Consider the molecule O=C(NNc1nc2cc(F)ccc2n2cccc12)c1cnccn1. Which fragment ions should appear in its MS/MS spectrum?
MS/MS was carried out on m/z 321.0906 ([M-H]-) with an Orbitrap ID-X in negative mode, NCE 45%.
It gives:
Peak m/z	rel_int	Annotation
41.9981	6	CNO-
91.0297	12	C5H3N2-
173.0515	3
185.0511	4	C11H6FN2-
200.0622	100	C11H7FN3-
201.0463	4
241.0522	30
276.0677	3
